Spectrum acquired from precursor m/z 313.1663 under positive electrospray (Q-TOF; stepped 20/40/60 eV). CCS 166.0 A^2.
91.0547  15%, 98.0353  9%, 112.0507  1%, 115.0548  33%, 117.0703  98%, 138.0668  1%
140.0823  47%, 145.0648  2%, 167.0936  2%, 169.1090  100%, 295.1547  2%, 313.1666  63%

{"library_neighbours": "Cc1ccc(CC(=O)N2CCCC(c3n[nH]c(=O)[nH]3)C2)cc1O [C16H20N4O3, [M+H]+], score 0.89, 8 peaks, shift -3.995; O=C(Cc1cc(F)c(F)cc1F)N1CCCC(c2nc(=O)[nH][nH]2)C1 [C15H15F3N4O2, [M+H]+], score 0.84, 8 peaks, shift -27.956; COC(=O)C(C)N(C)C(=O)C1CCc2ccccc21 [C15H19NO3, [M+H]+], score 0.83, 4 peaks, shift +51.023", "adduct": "[M+H]+", "candidate_formulas": "C17H20N4O2 (+1.3 ppm), C9H24N6O4S (+3.4 ppm), C12H20F4N4O (+5.4 ppm), C16H24O6 (+5.6 ppm), C14H26F2O3S (+6.3 ppm); 32 CHNOPSFCl formulas within 10 ppm", "formula": "C17H20N4O2", "diagnostic_ions": "91.0547 = benzyl/tropylium", "smiles": "O=C(C1Cc2ccccc2C1)N1CCCC(c2nc(=O)[nH][nH]2)C1"}
